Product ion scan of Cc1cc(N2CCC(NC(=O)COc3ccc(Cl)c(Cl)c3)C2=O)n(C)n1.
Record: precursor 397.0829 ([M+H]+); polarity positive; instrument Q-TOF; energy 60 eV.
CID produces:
strong | 124.0874; 193.1092
medium | 95.0609; 138.0670; 144.9613; 150.1028; 165.1142; 178.0983
weak | 83.0606; 96.0682; 97.0756; 112.0874
CCS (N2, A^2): 195.9
